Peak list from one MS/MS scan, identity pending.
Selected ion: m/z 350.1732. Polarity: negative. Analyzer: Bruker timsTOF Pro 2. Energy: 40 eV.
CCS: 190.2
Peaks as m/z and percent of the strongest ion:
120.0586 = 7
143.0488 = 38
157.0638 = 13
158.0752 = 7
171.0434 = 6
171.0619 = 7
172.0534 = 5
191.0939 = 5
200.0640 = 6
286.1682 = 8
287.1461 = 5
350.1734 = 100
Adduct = [M-H]-
Precursor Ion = C18H20N7O-
Fragments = 191.0939 C9H11N4O-; 172.0534 C9H6N3O-; 143.0488 C10H7O-; 120.0586 C6H6N3-
Formula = C18H21N7O
Rdbe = 12
Groups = amide; tertiary amine; benzene ring; piperazine; imidazole
Smiles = c1cc(-c2ncn[nH]2)ccc1C(=O)N1CCN(C)C(c2nccn2C)C1
